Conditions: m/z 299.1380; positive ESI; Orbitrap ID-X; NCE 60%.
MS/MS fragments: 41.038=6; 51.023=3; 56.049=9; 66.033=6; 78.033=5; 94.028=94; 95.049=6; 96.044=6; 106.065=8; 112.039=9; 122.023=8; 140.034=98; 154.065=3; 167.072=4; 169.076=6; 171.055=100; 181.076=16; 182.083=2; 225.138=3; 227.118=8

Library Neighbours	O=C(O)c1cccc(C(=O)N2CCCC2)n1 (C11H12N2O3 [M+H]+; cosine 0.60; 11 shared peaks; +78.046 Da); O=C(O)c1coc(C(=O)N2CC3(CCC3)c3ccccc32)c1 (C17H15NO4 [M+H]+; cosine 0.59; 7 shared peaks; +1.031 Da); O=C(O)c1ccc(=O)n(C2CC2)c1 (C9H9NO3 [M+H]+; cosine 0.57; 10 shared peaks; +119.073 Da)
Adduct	[M+H]+
Candidate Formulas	C14H22ClF3O (-1.4 ppm), C10H15FN8O2 (+1.8 ppm), C17H21ClF2 (+2.5 ppm), C17H18N2O3 (-3.4 ppm), C11H23ClN2O5 (+3.9 ppm); 17 CHNOPSFCl formulas within 5 ppm
Formula	C17H18N2O3
Rdbe	10
Name	6-[butyl(phenyl)carbamoyl]pyridine-2-carboxylic acid
Smiles	CCCCN(C(=O)c1cccc(C(=O)O)n1)c1ccccc1
